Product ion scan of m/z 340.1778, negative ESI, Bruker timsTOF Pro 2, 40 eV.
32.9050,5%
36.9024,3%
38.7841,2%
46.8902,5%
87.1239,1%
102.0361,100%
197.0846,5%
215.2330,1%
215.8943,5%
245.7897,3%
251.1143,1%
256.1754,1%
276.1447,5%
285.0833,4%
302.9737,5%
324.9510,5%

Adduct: [M-H]-
Candidate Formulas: C18H23N5O2 (-0.3 ppm), C12H29Cl2N7 (-3.1 ppm), C13H23F4N5O (+3.5 ppm), C12H28ClN5O4 (+6.1 ppm), C16H22F3N5 (+6.9 ppm); 28 CHNOPSFCl formulas within 10 ppm
Formula: C18H23N5O2
Precursor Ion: C18H22N5O2-
Rdbe: 10
Name: N-({5-oxaspiro[3.5]nonan-8-yl}methyl)-2-(5-phenyl-1H-1,2,3,4-tetrazol-1-yl)acetamide
Smiles: O=C(Cn1nnnc1-c1ccccc1)NCC1CCOC2(CCC2)C1
